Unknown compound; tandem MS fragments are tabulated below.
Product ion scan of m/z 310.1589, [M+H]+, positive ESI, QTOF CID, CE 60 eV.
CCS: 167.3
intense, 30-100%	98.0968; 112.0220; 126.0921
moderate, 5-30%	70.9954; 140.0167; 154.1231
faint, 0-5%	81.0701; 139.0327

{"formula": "C15H23N3O2S", "smiles": "Cc1nc(CC(=O)NCCCN2CCCCCC2=O)cs1"}
